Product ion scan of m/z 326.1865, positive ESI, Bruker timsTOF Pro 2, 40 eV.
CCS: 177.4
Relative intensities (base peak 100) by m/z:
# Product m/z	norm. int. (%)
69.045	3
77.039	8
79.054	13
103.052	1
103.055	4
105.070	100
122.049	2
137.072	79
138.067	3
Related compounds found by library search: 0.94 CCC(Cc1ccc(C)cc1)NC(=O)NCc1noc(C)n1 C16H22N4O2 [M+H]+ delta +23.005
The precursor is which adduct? [M+H-H2O]+
Provide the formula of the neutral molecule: C19H25N3O3
Which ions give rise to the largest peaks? 137.072 C7H9N2O+, 105.070 C8H9+, 103.055 C8H7+, 79.054 C6H7+, 77.039 C6H5+
Tentative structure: Cc1ccccc1COCC(=O)NC1CC(Cn2cccn2)CC1O
Name: rac-N-[(1R,2R)-2-hydroxy-4-[(1H-pyrazol-1-yl)methyl]cyclopentyl]-2-[(2-methylphenyl)methoxy]acetamide
